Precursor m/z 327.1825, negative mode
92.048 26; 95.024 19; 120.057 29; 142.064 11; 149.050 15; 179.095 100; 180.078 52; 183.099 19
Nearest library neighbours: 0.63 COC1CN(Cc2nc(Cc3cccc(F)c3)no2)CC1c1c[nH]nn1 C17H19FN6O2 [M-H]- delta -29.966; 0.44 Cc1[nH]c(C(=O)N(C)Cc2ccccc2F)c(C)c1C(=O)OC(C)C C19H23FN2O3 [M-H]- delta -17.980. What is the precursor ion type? [M-H]-. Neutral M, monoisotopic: 328.1899. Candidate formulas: C18H24N4O2 (-0.5 ppm), C10H28N6O4S (+1.5 ppm), C13H25ClN8 (+2.2 ppm), C15H30F2O3S (+4.3 ppm), C18H29FO2S (+7.8 ppm); 29 CHNOPSFCl formulas within 10 ppm. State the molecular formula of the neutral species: C18H24N4O2. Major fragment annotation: 180.078 C8H10N3O2-; 179.095 C8H11N4O-; 120.057 C6H6N3-. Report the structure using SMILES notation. COCCc1cc(NC(=O)N2CC(C)C2c2ccccc2)n(C)n1. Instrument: Bruker timsTOF Pro 2. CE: 40 eV. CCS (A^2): 266.8.
